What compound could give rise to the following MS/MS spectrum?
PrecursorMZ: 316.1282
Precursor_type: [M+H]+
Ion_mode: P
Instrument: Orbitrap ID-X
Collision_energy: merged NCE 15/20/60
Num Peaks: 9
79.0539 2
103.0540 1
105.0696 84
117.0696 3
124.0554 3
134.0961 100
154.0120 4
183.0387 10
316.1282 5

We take [M+H]+, so the intact neutral weighs 316.1282 - 1.0073 = 315.1209 Da.
Accurate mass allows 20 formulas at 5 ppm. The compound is C17H18FN3S (+1.2 ppm, 10 rings plus double bonds).
My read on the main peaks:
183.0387 C8H8FN2S+, loss of C9H11N
154.0120 C7H5FNS+, loss of C10H14N2
134.0961 C9H12N+, loss of C8H7FN2S
124.0554 C7H7FN+, loss of C10H12N2S
105.0696 C8H9+, loss of C9H10FN3S
Substructures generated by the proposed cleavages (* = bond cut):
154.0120 *C(=S)N(*)c1ccc(F)cc1
124.0554 *CN(*)c1ccc(F)cc1
105.0696 *CCc1ccccc1
Assigned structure Fc1ccc(N2CN(CCc3ccccc3)CNC2=S)cc1; molecular formula C17H18FN3S.
